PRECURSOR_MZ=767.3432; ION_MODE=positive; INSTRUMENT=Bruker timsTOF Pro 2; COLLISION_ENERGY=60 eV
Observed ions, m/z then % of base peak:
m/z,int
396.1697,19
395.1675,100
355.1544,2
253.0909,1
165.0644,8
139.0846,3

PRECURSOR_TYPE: [2M+Na]+
Empirical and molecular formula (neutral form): C17H23F3N4O2
Predicted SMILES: CN(C)C(=O)CCNC(=O)NC1CCN(c2ccccc2C(F)(F)F)C1
